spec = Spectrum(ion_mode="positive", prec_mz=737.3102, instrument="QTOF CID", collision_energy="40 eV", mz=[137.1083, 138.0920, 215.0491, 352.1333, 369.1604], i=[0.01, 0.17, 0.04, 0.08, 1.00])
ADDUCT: [2M+H]+
FORMULA: C16H24N4O4S
FRAGMENTS: 138.0920 C8H12NO+
SMILES: O=C1CCC(NS(=O)(=O)c2cnn(C3CCOCC3)c2)C2(CCC2)N1
